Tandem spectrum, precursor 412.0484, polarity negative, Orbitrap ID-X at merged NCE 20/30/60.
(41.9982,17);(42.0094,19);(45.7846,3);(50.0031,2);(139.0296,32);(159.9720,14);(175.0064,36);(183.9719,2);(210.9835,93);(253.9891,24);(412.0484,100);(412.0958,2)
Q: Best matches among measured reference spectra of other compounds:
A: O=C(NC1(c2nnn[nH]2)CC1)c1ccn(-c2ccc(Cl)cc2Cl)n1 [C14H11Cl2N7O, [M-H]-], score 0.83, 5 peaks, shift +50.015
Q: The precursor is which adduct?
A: [M-H]-
Q: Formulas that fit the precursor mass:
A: C18H13Cl2N7O (-0.5 ppm), C11H21ClFNO10S (-0.5 ppm), C16H23Cl2FNO2PS (+2.1 ppm), C22H12N3O4P (-2.1 ppm), C16H11F4N5O2S (-3.1 ppm); 116 CHNOPSFCl formulas within 5 ppm
Q: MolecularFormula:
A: C18H13Cl2N7O
Q: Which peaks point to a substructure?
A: 41.9982 = cyanate
Q: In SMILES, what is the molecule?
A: O=C(NC(c1ccccc1)c1nn[nH]n1)c1ccn(-c2ccc(Cl)cc2Cl)n1
